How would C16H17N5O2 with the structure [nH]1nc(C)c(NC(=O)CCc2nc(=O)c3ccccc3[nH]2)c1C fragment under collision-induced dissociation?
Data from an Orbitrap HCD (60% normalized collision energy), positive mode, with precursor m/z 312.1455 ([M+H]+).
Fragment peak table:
strong (>30%): 173.0706
medium (5-30%): 95.0599 112.0865 130.0647 148.0865 201.0655
weak (<5%): 120.0439 132.0440 155.0599
